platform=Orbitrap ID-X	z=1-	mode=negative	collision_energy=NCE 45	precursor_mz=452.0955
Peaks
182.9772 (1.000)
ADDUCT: [M-H]-
FORMULA: C22H20ClN5O2S
RDBE: 15
CLASS: Organoheterocyclic compounds > Benzopyrazoles > Indazoles
SMILES: O=C(Cn1nc(C(=O)N2CCCCC2)c2ccccc21)Nc1nc2ccc(Cl)cc2s1
NAME: N~1~-(6-CHLORO-1,3-BENZOTHIAZOL-2-YL)-2-[3-(PIPERIDINOCARBONYL)-1H-INDAZOL-1-YL]ACETAMIDE
